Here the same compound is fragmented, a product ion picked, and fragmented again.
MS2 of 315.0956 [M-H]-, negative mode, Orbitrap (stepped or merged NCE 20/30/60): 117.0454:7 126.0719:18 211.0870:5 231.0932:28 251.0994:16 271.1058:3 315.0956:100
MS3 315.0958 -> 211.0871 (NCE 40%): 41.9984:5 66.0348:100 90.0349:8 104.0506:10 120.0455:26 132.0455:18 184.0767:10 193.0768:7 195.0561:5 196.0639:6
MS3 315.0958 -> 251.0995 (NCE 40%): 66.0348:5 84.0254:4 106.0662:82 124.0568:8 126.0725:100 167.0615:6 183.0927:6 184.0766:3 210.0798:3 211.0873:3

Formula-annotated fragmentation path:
C14H14F3N2O3- -(CH3F3O2)-> C13H11N2O-
C14H14F3N2O3- -(CHFO2)-> C13H13F2N2O-
formula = C14H15F3N2O3
smiles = CC1(C)C(C(F)(F)F)CCN1C(=O)c1ccnc(C(=O)O)c1
